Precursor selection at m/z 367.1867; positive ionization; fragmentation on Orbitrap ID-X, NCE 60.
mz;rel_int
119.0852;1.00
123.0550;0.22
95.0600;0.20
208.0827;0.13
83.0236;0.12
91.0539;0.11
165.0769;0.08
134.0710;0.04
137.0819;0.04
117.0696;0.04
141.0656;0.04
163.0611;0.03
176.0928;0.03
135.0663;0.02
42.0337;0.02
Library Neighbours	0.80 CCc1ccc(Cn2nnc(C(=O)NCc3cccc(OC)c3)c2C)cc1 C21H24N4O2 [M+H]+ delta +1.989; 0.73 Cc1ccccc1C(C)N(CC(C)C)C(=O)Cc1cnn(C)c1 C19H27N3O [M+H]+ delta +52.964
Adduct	[M]+
Formula	C19H23N6O2+
Precursor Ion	C19H23N6O2+
Groups	imide; urea; guanidine; benzene ring
Smiles	CC1=NNC2=[N+](C1C)C1C(=O)N(Cc3cc(C)ccc3C)C(=O)N(C)C1=N2
Name	7-[(2,5-dimethylphenyl)methyl]-3,4,9-trimethyl-5,7,9-trihydro-1H,4H-1,2,4-tria zino[4,3-h]purine-6,8-dione
